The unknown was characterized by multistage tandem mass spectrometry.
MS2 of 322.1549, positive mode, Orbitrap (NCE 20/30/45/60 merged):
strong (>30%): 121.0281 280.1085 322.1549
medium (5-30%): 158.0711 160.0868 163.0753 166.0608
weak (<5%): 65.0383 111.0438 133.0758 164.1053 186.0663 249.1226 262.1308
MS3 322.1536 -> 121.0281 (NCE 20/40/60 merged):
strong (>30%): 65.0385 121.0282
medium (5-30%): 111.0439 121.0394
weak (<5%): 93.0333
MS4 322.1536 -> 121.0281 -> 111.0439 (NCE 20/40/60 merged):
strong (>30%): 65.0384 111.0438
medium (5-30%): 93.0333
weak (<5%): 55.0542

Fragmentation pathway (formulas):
C19H20N3O2+ -(C12H15N3)-> C7H5O2+
1. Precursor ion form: [M+H]+
2. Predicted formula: C19H19N3O2
3. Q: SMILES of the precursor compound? c1cc(OC(C)C)ccc1C(=O)Nc1cccc(-c2ccn[nH]2)c1
